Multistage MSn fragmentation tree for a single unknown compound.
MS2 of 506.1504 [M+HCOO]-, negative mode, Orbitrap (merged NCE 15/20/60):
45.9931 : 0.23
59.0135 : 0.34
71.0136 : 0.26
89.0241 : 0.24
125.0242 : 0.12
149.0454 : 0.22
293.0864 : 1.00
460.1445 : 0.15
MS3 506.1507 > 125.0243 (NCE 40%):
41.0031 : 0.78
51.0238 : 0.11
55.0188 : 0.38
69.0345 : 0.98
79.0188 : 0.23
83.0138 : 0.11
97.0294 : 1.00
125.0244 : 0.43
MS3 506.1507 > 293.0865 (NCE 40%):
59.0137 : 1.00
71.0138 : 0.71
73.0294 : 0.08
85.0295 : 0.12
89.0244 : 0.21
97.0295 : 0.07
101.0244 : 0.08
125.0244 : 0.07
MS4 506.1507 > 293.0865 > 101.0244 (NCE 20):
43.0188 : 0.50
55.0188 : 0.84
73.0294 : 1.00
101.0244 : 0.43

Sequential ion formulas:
C20H28NO14- -(C14H23NO11)-> C6H5O3-
C20H28NO14- -(C9H11NO5)-> C11H17O9- -(C7H12O6)-> C4H5O3-
{"formula": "C19H27NO12", "smiles": "O=[N+]([O-])CCc1ccc(OC2OC(COC3OCC(O)C(O)C3O)C(O)C(O)C2O)cc1", "name": "Thalictricoside", "main_genus": "Sagittaria"}
